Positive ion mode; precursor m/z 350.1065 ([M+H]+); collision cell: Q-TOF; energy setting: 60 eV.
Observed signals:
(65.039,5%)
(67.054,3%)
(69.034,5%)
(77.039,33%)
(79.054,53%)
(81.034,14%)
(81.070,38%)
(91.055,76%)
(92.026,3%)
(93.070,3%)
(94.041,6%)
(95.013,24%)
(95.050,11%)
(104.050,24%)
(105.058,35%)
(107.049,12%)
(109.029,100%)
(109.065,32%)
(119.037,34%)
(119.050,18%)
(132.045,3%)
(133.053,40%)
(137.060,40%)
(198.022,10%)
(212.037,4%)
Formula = C17H19NO5S
Smiles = CC(C)c1ccoc1C(=O)N1CCOc2ccc(S(C)(=O)=O)cc21
